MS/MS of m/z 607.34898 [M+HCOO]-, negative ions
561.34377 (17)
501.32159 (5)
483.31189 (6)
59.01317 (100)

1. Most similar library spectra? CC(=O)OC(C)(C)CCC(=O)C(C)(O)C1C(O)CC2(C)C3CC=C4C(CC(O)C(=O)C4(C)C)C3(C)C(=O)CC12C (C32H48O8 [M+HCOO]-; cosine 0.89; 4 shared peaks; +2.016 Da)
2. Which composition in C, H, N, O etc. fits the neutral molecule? C32H50O8
3. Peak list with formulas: 561.34377 C32H49O8-; 501.32159 C30H45O6-; 483.31189 C30H43O5-
4. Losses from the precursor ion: CH2O2 (formic acid from the adduct) to 561.34377
5. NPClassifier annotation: Terpenoids; Triterpenoids; Cucurbitane triterpenoids
6. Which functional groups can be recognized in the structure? ester, ketone, alcohol, steroid-type tetracycle
7. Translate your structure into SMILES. CC(=O)OC(C)(C)CCC(=O)C(C)(O)C1C(O)CC2(C)C3CC=C4C(CC(O)C(O)C4(C)C)C3(C)C(=O)CC12C
8. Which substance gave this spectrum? Cucurbitacin IIa
9. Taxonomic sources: Hemsleya pengxianensis, Hemsleya graciliflora, Hemsleya chinensis
10. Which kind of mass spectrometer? Orbitrap ID-X
11. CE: 20% (normalized)
